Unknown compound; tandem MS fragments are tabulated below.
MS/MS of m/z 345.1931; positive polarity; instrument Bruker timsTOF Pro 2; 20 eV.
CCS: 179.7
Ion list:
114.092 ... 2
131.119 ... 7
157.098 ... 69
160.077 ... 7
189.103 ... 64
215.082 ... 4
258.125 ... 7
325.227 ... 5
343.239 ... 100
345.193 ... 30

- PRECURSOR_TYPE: [M+H]+
- Molecule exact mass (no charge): 344.1848
- Elemental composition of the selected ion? C18H25N4O3+
- Annotated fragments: 258.125 C14H16N3O2+; 189.103 C11H13N2O+; 157.098 C7H13N2O2+
- Write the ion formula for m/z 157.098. C7H13N2O2+
- So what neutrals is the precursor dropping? C4H9NO (morpholine) to 258.125
- What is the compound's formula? C18H24N4O3
- RDBE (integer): 9
- Functional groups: tertiary amine, urea, benzene ring, morpholine
- Annotated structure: C(CN1CCOCC1)NC(=O)NCCc1coc(-c2ccccc2)n1
